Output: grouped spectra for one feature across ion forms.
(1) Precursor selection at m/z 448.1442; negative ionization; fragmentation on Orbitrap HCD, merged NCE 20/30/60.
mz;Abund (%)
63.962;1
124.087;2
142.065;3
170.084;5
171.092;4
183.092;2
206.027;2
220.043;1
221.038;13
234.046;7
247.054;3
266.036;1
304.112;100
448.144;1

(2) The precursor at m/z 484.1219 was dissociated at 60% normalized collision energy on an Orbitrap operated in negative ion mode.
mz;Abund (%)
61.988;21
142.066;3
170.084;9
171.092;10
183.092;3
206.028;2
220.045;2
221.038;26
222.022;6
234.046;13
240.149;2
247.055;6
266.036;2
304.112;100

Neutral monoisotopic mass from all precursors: 449.1515 from 448.1442 as [M-H]-, 449.1525 from 484.1219 as [M+Cl]-.
Q: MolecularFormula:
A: C23H23N5O3S
Q: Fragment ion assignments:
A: from the [M-H]- precursor, 304.112 C15H18N3O2S-, 221.038 C10H9N2O2S-
Q: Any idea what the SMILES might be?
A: CC1=C(c2ccccc2)S(=O)(=O)N=C1N1CCCN(C(=O)Nc2cccc(C#N)c2)CC1
Q: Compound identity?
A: N-(3-CYANOPHENYL)-4-(4-METHYL-1,1-DIOXIDO-5-PHENYL-3-ISOTHIAZOLYL)-1,4-DIAZEPANE-1-CARBOXAMIDE
